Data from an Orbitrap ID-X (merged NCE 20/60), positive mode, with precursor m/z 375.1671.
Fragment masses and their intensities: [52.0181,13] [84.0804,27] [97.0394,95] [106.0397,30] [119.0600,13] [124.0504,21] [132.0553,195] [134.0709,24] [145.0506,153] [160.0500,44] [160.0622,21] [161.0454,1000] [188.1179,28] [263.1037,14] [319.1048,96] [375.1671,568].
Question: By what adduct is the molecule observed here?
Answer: [M+H]+
Question: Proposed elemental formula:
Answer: C19H18N8O
Question: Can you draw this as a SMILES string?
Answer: CCC(C)n1ncc2c(-c3nc(-c4cnc5cnccn45)no3)cc(C)nc21
